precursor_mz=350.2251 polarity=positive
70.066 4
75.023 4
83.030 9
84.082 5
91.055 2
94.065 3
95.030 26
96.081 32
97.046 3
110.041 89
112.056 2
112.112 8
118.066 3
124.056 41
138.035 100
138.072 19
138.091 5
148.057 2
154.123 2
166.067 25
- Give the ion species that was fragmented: [M+H]+
- Formula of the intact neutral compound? C19H28FN3O2
- Assign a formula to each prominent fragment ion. 138.035 C7H5FNO+; 124.056 C7H7FN+; 110.041 C6H5FN+
- To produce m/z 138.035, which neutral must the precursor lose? C12H24N2O
- Functional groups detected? amide; tertiary amine; benzene ring; piperidine; aryl fluoride
- What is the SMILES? O=C(CCN1CCC(N2CCCOCC2)CC1)Nc1cccc(F)c1
- Instrument: Bruker timsTOF Pro 2
- CE: 60 eV
